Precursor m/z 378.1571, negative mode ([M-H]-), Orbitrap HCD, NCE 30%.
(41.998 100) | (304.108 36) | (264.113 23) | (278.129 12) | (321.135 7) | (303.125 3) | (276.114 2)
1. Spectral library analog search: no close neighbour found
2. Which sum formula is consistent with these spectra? C20H21N5O3
3. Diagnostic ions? 41.998 = cyanate
4. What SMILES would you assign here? CNC(=O)NC(=O)Cn1c2c(c(=O)n3nc(-c4cccc(C)c4)cc13)CCC2
